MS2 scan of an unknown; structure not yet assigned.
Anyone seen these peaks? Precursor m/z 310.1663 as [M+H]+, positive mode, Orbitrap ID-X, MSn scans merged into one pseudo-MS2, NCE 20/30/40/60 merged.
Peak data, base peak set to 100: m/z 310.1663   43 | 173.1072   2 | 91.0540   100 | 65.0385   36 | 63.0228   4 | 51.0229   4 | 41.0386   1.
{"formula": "C17H19N5O", "smiles": "Cc1nn(Cc2ccccc2)c(C)c1NC(=O)c1ccnn1C"}
